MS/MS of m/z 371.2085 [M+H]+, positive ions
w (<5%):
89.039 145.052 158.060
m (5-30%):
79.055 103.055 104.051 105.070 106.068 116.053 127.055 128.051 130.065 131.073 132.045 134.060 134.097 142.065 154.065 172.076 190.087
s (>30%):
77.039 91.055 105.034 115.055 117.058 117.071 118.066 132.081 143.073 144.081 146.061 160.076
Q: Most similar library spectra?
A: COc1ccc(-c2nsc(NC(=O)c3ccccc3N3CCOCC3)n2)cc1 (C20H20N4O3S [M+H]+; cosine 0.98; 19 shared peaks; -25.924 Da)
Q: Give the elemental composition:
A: C20H26N4O3
Q: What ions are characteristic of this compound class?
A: 105.034 = benzoyl, 77.039 = phenyl
Q: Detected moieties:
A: amide, alcohol, aniline nitrogen, benzene ring, morpholine, pyrazole
Q: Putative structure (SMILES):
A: O1CCN(c2ccccc2C(=O)NC2CC(Cn3cccn3)CC2O)CC1
Q: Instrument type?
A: Bruker timsTOF Pro 2
Q: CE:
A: 60 eV
Q: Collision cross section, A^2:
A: 190.1
